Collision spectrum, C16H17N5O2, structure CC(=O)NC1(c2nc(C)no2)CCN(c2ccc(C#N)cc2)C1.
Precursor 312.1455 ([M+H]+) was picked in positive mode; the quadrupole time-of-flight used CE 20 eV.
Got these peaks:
Product m/z,intensity,Annotation
85.0399,8,C3H5N2O+
169.0764,3,C11H9N2+
186.1031,81,C11H12N3+
195.0563,2,C12H7N2O+
228.1138,24,C13H14N3O+
253.1092,17,C14H13N4O+
270.1352,82,C14H16N5O+
312.1457,100,C16H18N5O2+
CCS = 177.6
